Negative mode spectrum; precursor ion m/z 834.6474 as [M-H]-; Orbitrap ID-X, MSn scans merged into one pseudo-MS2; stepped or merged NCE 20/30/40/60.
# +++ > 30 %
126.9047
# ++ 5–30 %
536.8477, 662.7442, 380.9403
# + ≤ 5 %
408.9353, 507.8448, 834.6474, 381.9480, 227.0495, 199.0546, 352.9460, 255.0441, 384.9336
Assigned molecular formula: C20H8I4O5
In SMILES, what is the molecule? O=C1OC2(c3ccccc31)c1cc(I)c(O)c(I)c1Oc1c2cc(I)c(O)c1I
Common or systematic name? Erythrosin B
